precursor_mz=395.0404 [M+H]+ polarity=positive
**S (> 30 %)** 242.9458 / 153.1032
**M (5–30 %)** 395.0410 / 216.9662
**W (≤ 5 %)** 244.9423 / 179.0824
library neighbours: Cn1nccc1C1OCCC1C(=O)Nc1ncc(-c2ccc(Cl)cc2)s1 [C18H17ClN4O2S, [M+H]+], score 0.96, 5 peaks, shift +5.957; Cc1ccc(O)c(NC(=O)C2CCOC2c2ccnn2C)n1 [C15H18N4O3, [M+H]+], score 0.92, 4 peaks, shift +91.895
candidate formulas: C16H15ClN4O2S2 (+1.6 ppm), C19H5F3N4O3 (+4.4 ppm), C16H6N6O7 (+8.4 ppm), C11H20Cl2N2O7S (-9.4 ppm); 238 CHNOPSFCl formulas within 10 ppm
formula: C16H15ClN4O2S2
smiles: Cn1nccc1C1OCCC1C(=O)Nc1nc(-c2ccc(Cl)s2)cs1
name: (2R,3R)-N-[4-(5-chlorothiophen-2-yl)-1,3-thiazol-2-yl]-2-(1-methyl-1H-pyrazol-5-yl)oxolane-3-carboxamide
instrument: Bruker timsTOF Pro 2
collision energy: 20 eV
ccs: 187.4
